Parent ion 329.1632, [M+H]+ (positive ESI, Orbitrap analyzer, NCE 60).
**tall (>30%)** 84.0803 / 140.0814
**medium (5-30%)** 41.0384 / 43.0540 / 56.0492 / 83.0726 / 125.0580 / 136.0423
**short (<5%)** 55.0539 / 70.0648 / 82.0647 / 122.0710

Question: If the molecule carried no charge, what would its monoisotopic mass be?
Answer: 328.1569
Question: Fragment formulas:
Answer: 140.0814 C6H10N3O+; 136.0423 C4H10NO2S+; 125.0580 C5H7N3O+; 84.0803 C5H10N+; 83.0726 C5H9N+; 56.0492 C3H6N+; 43.0540 C3H7+; 41.0384 C3H5+
Question: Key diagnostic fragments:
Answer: 84.0803 = tetrahydropyridinium (piperidine type)
Question: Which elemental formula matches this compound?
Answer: C14H24N4O3S
Question: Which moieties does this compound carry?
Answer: aniline nitrogen; sulfonamide; piperidine
Question: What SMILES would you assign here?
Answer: CCCS(=O)(=O)N1CCCC(Oc2nccnc2N(C)C)C1
